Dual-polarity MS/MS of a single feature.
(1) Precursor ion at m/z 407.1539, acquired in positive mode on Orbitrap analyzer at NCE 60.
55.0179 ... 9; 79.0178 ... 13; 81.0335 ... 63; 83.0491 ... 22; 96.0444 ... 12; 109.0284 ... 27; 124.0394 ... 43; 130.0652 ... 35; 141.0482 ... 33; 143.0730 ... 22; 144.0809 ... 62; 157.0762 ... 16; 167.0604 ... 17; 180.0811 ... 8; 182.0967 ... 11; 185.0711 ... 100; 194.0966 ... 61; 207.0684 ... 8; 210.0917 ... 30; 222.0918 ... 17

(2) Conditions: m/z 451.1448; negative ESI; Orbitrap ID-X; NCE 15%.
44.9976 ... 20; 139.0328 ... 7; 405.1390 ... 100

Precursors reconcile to 406.1466 from 407.1539 as [M+H]+, 406.1466 from 451.1448 as [M+HCOO]-.
{"formula": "C22H22N4O2S", "fragments": "from the [M+H]+ precursor, 185.0711 C11H9N2O+, 144.0809 C10H10N+, 130.0652 C9H8N+, 124.0394 C6H6NO2+, 81.0335 C5H5O+", "smiles": "c1cc(C(=O)NCCc2c[nH]c3ccccc23)oc1CSc1nc(C)cc(C)n1"}
